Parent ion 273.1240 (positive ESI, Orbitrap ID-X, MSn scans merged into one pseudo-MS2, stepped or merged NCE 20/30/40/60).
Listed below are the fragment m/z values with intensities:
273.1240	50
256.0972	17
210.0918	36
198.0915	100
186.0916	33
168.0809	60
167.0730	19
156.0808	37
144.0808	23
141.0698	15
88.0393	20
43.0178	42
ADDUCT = [M+H]+
FORMULA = C15H16N2O3
GROUPS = carboxylic acid, ketone, primary amine, aniline nitrogen, benzene ring
SMILES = CC(=O)c1ccc2cc(NCC(N)C(=O)O)ccc2c1
NAME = L-ANAP
